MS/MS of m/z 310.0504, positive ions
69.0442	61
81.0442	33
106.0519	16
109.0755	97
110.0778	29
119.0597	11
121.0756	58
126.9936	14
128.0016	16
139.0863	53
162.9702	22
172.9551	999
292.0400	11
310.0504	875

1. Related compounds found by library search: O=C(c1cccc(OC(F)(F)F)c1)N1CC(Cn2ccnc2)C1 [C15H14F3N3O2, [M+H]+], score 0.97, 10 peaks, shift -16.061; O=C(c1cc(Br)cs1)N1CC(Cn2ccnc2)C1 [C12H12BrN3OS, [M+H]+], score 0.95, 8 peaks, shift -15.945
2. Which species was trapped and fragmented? [M+H]+
3. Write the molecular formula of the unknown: C14H13Cl2N3O
4. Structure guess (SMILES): O=C(c1ccc(Cl)cc1Cl)N1CC(Cn2ccnc2)C1
5. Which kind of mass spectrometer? Orbitrap ID-X
6. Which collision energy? stepped or merged NCE 20/45/60
